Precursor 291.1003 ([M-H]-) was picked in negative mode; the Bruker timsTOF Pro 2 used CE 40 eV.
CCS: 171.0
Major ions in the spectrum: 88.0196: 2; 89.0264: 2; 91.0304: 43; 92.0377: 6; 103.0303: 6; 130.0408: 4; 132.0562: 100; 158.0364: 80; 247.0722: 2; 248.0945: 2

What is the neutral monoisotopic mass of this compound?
292.1073
Identify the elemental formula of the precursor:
C15H11N6O-
MS2 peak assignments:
158.0364 C8H4N3O-; 132.0562 C7H6N3-; 103.0303 C6H3N2-
Identify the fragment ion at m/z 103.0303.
C6H3N2-
What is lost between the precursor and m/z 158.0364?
C7H7N3
From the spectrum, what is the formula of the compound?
C15H12N6O
Double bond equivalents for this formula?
13
Moieties:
amide; pyridine; imidazole
What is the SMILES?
Cc1nnc2ccc(C(=O)Nc3ccc4nccn4c3)cn12
